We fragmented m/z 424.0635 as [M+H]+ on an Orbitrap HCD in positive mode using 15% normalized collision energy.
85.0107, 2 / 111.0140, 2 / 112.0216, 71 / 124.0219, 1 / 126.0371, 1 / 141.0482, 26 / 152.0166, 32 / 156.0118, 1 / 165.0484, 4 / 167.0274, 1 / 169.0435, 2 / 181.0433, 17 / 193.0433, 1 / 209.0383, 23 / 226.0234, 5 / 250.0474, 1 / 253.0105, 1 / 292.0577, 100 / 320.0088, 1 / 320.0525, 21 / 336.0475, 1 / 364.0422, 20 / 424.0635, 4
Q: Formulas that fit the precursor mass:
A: C17H17N3O6S2 (+0.8 ppm), C17H18Cl2F3N3S (+2.8 ppm), C11H10F4N9O3P (-4.3 ppm); 132 CHNOPSFCl formulas within 5 ppm
Q: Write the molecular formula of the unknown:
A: C17H17N3O6S2
Q: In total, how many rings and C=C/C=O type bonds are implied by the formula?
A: 11
Q: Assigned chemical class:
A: Amino acids, peptides, and analogues
Q: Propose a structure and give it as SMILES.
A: CC(=O)OCC1=C(C(=O)O)N2C(=O)C(NC(=O)CSc3ccncc3)C2SC1
Q: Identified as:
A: cephapirin
